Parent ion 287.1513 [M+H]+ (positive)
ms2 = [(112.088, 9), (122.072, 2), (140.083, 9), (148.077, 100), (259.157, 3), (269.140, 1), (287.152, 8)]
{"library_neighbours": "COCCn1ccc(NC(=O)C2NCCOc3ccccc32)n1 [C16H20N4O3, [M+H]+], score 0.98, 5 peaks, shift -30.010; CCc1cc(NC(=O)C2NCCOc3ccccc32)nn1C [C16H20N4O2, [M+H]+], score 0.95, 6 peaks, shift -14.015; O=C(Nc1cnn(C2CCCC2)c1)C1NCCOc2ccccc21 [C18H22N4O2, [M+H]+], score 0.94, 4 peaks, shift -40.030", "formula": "C15H18N4O2", "smiles": "Cc1cc(NC(=O)C2NCCOc3ccccc32)nn1C", "instrument": "Bruker timsTOF Pro 2", "collision_energy": "20 eV", "ccs": "168.3"}
